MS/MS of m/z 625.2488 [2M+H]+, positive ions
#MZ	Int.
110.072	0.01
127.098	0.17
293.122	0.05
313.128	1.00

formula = C14H15F3N4O
precursor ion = C28H31F6N8O2+
fragments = 127.098 C5H11N4+
groups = amide, benzene ring, trifluoromethyl
smiles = Cc1nnc(CNC(=O)Cc2cccc(C(F)(F)F)c2)n1C
instrument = Bruker timsTOF Pro 2
collision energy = 40 eV
ccs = 224.0
